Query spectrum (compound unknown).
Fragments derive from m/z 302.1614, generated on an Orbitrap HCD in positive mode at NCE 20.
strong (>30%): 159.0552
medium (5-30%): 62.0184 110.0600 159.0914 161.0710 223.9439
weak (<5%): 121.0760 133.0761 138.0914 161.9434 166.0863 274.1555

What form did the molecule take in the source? [M+H]+. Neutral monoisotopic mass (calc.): 301.1539. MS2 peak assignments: 110.0600 C6H8NO+. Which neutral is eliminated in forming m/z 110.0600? C9H12N4O. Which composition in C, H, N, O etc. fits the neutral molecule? C15H19N5O2. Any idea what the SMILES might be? CC1CCOCCN1C(=O)c1cn(Cc2ccccn2)nn1. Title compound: 5-methyl-4-{1-[(pyridin-2-yl)methyl]-1H-1,2,3-triazole-4-carbonyl}-1,4-oxazepane.
